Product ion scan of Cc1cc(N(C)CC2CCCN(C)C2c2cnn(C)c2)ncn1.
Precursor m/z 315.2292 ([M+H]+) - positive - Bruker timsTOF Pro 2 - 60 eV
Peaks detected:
66.034;0.106 = C4H4N+
68.050;0.100 = C4H6N+
80.050;0.091 = C5H6N+
83.060;0.114 = C4H7N2+
93.045;0.234 = C5H5N2+
94.065;0.040 = C6H8N+
95.061;1.000 = C5H7N2+
108.069;0.036 = C6H8N2+
108.081;0.036 = C7H10N+
109.076;0.126 = C6H9N2+
119.061;0.048 = C7H7N2+
122.072;0.150 = C6H8N3+
124.088;0.229 = C6H10N3+
136.088;0.830 = C7H10N3+
150.102;0.042 = C8H12N3+
192.151;0.058 = C11H18N3+
Ion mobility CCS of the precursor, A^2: 175.3
